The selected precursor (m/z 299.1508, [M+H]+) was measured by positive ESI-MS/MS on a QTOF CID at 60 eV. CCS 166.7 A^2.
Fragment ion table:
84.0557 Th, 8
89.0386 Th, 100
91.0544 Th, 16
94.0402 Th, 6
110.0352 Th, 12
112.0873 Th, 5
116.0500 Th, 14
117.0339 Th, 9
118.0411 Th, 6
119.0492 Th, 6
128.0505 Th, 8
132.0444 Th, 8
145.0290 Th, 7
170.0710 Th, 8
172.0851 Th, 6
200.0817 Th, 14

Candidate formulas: C16H18N4O2 (+1.8 ppm), C15H22O6 (+6.3 ppm), C12H24ClFN2O3 (-8.1 ppm); 28 CHNOPSFCl formulas within 10 ppm. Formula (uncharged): C16H18N4O2. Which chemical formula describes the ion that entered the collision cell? C16H19N4O2+. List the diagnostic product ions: 91.0544 = benzyl/tropylium. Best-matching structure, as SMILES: CCn1nccc1NC(=O)C1CN(C)C(=O)c2ccccc21.
